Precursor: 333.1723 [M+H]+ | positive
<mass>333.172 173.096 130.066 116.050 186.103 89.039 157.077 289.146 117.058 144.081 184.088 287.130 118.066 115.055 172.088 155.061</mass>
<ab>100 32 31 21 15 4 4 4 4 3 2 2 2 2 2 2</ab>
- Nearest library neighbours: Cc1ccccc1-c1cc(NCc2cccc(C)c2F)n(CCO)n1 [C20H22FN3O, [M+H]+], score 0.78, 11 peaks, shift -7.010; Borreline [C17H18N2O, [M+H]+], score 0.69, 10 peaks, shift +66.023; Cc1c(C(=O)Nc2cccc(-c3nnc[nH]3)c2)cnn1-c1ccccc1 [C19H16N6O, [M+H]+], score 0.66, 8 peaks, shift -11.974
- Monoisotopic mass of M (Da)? 332.1637
- What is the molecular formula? C20H20N4O
- Proposed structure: Cc1ccccc1-c1cc(NCc2cccc(C#N)c2)n(CCO)n1
- Instrument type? Bruker timsTOF Pro 2
- CE: stepped 20/40/60 eV
- Collision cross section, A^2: 188.2
